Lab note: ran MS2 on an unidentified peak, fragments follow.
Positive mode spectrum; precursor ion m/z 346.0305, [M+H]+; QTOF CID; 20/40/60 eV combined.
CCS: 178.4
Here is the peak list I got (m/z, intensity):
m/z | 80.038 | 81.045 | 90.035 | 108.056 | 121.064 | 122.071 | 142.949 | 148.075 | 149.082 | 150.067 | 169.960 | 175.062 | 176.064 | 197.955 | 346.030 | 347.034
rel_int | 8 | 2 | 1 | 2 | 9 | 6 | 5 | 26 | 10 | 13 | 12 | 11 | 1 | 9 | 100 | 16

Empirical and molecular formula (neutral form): C14H12BrN5O
In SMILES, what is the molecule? Cc1nc2ccc(NC(=O)c3cncc(Br)c3C)cn2n1
What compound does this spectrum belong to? 5-bromo-4-methyl-N-{2-methyl-[1,2,4]triazolo[1,5-a]pyridin-6-yl}pyridine-3-carboxamide
